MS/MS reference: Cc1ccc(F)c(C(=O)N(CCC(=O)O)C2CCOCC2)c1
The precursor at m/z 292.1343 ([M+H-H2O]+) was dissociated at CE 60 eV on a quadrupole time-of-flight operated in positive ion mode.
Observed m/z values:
w (0-5%):
89.042, 89.037
s (30-100%):
109.045 [C7H6F+], 137.041 [C8H6FO+], 83.029
